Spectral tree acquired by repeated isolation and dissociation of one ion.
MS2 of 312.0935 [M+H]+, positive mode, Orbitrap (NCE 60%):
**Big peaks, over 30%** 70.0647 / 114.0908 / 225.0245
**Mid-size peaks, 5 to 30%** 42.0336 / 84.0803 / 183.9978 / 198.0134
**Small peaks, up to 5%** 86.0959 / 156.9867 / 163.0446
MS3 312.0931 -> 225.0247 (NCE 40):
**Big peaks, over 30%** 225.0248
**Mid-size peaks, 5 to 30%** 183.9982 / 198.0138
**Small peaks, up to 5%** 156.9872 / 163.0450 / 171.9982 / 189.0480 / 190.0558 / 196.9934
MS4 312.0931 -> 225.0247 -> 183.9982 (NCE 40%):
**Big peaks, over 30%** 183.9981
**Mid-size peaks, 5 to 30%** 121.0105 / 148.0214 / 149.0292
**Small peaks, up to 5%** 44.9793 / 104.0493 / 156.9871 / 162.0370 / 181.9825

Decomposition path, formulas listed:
C14H19ClN3OS+ -(C4H9NO)-> C10H10ClN2S+ -(C2H3N)-> C8H7ClNS+
Question: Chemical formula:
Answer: C14H18ClN3OS
Question: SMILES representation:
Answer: Cc1cc(Cl)cc2sc(NCCN3CCOCC3)nc12
